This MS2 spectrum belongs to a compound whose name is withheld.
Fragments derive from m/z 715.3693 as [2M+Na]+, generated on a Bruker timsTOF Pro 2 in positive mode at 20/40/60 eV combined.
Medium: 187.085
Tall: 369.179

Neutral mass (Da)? 346.1893. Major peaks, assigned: 369.179 C19H26N2NaO4+; 187.085 C11H11N2O+. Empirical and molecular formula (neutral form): C19H26N2O4. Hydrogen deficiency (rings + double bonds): 8. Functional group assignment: carboxylic acid, amide, benzene ring. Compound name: 2-[1-({[2-methyl-5-(methylcarbamoyl)phenyl]carbamoyl}methyl)cyclohexyl]acetic acid. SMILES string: CNC(=O)c1ccc(C)c(NC(=O)CC2(CC(=O)O)CCCCC2)c1.
